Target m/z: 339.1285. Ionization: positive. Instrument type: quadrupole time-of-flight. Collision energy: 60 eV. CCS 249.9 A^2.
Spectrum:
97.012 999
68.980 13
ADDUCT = [M+H]+
FORMULA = C18H18N4OS
SMILES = O=C(c1cn(Cc2cccs2)nn1)N1CCCc2ccccc2C1
